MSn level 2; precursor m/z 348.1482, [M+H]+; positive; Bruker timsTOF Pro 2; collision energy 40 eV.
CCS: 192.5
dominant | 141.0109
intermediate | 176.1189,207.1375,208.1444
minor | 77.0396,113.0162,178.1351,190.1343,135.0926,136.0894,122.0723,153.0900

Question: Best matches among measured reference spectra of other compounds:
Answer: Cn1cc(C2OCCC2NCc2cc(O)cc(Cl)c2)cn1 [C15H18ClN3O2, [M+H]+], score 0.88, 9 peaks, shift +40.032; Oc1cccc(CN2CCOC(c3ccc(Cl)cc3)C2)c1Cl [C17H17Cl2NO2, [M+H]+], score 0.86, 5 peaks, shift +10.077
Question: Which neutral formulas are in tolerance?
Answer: C18H22ClN3O2 (+2.5 ppm), C12H23F2NO8 (+5.0 ppm), C13H22ClF4N3O (+6.3 ppm), C13H24F3NO4S (+9.0 ppm); 65 CHNOPSFCl formulas within 10 ppm
Question: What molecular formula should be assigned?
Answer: C18H22ClN3O2
Question: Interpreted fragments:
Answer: 208.1444 C11H18N3O+; 176.1189 C10H14N3+; 141.0109 C7H6ClO+
Question: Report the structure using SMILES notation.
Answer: Oc1cc(Cl)cc(CNC2CCOC2c2cnn(CC3CC3)c2)c1
Question: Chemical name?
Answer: rac-3-chloro-5-({[(2R,3S)-2-[1-(cyclopropylmethyl)-1H-pyrazol-4-yl]oxolan-3-yl]amino}methyl)phenol
